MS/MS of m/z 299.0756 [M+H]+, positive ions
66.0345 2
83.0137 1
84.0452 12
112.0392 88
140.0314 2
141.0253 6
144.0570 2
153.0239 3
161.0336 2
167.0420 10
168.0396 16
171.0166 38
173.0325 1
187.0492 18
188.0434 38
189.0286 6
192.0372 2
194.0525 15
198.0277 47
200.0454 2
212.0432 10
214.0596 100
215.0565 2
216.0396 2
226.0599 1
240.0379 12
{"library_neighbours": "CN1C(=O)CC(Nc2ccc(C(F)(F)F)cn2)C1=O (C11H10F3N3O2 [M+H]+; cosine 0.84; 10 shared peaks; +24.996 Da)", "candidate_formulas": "C15H11FN4S (-1.8 ppm), C12H9F3N4O2 (+1.9 ppm), C14H15FO4S (+2.7 ppm), C17H12ClFN2 (+3.4 ppm); 52 CHNOPSFCl formulas within 10 ppm", "formula": "C12H9F3N4O2", "smiles": "CN1C(=O)CC(Nc2ccc(C(F)(F)F)c(C#N)n2)C1=O", "instrument": "Bruker timsTOF Pro 2", "collision_energy": "40 eV", "ccs": "162.4"}
